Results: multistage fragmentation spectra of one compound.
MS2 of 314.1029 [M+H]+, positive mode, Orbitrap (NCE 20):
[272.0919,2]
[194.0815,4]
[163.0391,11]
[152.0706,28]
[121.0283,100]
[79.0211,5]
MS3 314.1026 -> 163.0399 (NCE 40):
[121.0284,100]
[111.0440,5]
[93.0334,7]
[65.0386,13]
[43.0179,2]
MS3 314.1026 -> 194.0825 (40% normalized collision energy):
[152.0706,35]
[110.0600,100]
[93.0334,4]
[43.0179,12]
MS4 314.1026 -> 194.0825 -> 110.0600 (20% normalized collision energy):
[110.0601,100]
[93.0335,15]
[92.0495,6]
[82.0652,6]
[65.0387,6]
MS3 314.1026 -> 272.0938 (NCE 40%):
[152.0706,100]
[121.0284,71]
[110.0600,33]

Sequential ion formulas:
C17H16NO5+ -(C8H9NO2)-> C9H7O3+
C17H16NO5+ -(C7H4O2)-> C10H12NO3+ -(C4H4O2)-> C6H8NO+
C17H16NO5+ -(C2H2O)-> C15H14NO4+
Q: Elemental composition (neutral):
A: C17H15NO5
Q: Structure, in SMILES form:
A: CC(=O)Nc1ccc(OC2(C)OC(=O)c3ccccc3O2)cc1
Q: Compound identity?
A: Parcetasal
